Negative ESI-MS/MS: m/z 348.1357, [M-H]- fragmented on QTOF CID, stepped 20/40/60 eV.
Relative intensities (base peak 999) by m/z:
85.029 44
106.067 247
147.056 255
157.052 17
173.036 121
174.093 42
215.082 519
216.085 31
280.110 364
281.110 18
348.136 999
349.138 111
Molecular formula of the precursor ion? C20H18N3O3-
Peak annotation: 280.110 C16H14N3O2-, 215.082 C12H11N2O2-, 174.093 C11H12NO-, 173.036 C9H5N2O2-, 147.056 C8H7N2O-, 106.067 C7H8N-
How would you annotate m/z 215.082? C12H11N2O2-
What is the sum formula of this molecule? C20H19N3O3
In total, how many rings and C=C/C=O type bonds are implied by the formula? 13
Which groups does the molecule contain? amide, benzene ring
Predicted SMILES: C1(C(=O)N(C)c2ccccc2C(=O)Nc2ccc3oc(C)nc3c2)CC1
